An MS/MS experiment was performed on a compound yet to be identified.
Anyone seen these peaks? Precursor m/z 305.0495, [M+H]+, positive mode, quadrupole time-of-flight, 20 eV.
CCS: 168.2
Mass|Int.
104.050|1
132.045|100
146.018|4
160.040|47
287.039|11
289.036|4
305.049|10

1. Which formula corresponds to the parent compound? C15H10ClFN2O2
2. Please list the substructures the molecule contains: amide; benzene ring; aryl fluoride; aryl chloride
3. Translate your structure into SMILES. c1(NC(=O)Cc2noc3ccccc23)ccc(Cl)c(F)c1
